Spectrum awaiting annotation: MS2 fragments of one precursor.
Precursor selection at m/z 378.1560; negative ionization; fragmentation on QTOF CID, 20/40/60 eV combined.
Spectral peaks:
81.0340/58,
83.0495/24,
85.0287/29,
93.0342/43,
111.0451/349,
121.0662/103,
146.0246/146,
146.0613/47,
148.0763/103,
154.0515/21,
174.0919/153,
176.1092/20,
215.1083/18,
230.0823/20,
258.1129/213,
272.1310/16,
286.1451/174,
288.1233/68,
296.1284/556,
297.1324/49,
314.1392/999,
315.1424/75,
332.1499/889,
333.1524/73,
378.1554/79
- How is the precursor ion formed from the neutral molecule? [M+HCOO]-
- What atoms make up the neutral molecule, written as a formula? C18H23NO5
- Proper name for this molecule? (3R,4S,5R)-N-(8-ethyl-3,4-dihydro-2H-1-benzopyran-4-yl)-3,4,5-trihydroxycyclohex-1-ene-1-carboxamide
- Proposed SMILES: CCc1cccc2c1OCCC2NC(=O)C1=CC(O)C(O)C(O)C1
